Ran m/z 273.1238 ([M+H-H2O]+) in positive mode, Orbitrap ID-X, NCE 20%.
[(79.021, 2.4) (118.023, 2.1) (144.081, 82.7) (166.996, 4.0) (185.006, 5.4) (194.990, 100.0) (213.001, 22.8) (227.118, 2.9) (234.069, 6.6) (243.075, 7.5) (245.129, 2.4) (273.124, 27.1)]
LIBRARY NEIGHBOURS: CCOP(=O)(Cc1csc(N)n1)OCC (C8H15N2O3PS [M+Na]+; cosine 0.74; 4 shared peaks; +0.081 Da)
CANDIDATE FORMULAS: C8H18N8O2S (-0.9 ppm), C15H18N2O4 (+1.5 ppm), C18H17F3 (-4.0 ppm), C13H23O5P (-4.2 ppm); 15 CHNOPSFCl formulas within 5 ppm
FORMULA: C15H18N2O4
